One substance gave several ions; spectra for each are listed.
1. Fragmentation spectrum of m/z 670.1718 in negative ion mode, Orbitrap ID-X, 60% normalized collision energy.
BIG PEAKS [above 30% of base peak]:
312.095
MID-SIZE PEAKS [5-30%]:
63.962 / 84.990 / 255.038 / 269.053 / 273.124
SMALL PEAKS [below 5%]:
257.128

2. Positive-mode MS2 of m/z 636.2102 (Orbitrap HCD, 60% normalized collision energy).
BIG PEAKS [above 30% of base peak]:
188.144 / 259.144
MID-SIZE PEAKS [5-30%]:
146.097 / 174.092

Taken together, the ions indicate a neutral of 635.2024 from 670.1718 as [M+Cl]-; 635.2029 from 636.2102 as [M+H]+.
Assigned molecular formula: C29H32F3N5O6S
Major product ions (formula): from the [M+Cl]- precursor, 84.990 CF3O-; 63.962 O2S-
Deduced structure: Cc1cc(N2C(=O)NC(=O)C2(C)C)cc(C)c1CCS(=O)(=O)N1CCC2(CC1)N=C(c1ccc(OC(F)(F)F)cc1)NC2=O
